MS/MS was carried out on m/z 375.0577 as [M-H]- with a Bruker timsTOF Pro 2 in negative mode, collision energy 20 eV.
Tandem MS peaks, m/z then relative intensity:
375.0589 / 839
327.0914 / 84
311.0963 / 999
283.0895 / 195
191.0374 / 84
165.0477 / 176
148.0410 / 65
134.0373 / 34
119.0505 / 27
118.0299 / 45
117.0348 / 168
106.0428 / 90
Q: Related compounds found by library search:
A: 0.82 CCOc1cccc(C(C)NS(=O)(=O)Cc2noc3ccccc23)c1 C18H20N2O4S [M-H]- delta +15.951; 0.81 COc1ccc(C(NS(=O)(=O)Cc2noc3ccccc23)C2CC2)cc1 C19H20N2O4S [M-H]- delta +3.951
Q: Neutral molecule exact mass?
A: 376.0648
Q: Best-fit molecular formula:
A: C18H17ClN2O3S
Q: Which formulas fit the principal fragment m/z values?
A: 165.0477 C10H10Cl-, 118.0299 C7H4NO-, 117.0348 C8H5O-
Q: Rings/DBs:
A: 11
Q: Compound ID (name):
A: 1-(1,2-benzoxazol-3-yl)-N-[(4-chlorophenyl)(cyclopropyl)methyl]methanesulfonamide
Q: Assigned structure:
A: O=S(=O)(Cc1noc2ccccc12)NC(c1ccc(Cl)cc1)C1CC1
